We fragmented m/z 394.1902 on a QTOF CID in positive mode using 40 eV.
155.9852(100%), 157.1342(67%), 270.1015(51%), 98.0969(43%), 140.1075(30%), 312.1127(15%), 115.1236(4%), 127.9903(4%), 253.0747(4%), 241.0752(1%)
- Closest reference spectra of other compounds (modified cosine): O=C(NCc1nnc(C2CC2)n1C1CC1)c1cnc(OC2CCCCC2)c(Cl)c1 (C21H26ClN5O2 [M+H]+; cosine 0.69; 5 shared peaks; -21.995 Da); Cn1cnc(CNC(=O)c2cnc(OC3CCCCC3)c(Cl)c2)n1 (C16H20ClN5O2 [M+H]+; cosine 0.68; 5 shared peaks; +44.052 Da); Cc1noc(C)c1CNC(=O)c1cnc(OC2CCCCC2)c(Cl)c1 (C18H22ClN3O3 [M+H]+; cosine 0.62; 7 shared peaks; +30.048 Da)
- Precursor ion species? [M+H]+
- Neutral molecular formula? C20H28ClN3O3
- Annotate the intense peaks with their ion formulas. 157.1342 C8H17N2O+, 155.9852 C6H3ClNO2+, 98.0969 C6H12N+
- If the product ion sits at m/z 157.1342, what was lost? C12H12ClNO2
- Which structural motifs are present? amide; pyridine; piperidine; aryl chloride
- Please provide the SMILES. CC(=O)N1CCC(CNC(=O)c2cnc(OC3CCCCC3)c(Cl)c2)CC1
